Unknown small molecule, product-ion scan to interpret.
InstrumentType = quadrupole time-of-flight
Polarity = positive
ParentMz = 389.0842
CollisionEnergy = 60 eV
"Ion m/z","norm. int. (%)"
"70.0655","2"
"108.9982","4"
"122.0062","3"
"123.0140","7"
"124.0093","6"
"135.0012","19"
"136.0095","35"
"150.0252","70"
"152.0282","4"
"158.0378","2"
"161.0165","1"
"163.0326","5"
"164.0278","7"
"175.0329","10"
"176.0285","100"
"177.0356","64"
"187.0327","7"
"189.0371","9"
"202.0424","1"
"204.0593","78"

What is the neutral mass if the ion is [M+H]+? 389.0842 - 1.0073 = 388.0769 Da.
Mass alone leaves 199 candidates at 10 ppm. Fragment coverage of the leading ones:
C11H8F4N10O2 +0.4 ppm, 100%
C11H17ClN10S2 +0.4 ppm, 100%
C21H10F2N4O2 -0.7 ppm, 100%
C18H17ClN4O2S +2.2 ppm, 100%
Coverage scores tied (C18H17ClN4O2S, C11H8F4N10O2); formula set to C18H17ClN4O2S (+2.2 ppm, RDBE 12).
Here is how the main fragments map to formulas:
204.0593 C10H10N3S+, loss of C8H8ClNO2
187.0327 C10H7N2S+, loss of C8H11ClN2O2
176.0285 C8H6N3S+, loss of C10H12ClNO2
175.0329 C9H7N2S+, loss of C9H11ClN2O2
164.0278 C7H6N3S+, loss of C11H12ClNO2
163.0326 C8H7N2S+, loss of C10H11ClN2O2
152.0282 C6H6N3S+, loss of C12H12ClNO2
136.0095 C6H4N2S+, loss of C12H14ClN2O2
135.0012 C6H3N2S+, loss of C12H15ClN2O2
Putative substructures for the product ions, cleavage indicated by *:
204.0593 *C1CCCN1c1ncnc2sccc12
176.0285 *CCN(*)c1ncnc2sccc12
164.0278 *CN(*)c1ncnc2sccc12
152.0282 *N(*)c1ncnc2sccc12
Record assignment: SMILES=COc1cc(NC(=O)C2CCCN2c2ncnc3sccc23)ccc1Cl; formula=C18H17ClN4O2S
